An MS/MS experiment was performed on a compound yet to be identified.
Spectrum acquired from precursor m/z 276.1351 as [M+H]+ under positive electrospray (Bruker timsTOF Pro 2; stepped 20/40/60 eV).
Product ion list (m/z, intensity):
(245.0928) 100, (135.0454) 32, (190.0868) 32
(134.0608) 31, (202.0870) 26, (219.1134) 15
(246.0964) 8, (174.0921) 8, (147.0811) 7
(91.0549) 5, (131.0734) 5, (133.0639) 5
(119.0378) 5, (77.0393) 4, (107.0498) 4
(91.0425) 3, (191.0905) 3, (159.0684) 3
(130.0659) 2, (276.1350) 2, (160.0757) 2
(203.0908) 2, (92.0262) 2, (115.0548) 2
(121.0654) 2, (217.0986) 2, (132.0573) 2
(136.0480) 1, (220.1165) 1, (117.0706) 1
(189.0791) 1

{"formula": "C14H17N3O3", "smiles": "CNC(=O)NCCc1coc(-c2ccc(OC)cc2)n1"}
